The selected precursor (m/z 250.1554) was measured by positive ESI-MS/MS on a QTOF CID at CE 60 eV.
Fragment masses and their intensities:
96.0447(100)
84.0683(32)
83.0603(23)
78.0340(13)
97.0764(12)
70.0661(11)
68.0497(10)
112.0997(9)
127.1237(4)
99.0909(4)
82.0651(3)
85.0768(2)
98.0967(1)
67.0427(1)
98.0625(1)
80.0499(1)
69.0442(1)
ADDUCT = [M+H]+
FORMULA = C13H19N3O2
SMILES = CC(Oc1cccnc1)C(=O)N1CCNCC1C
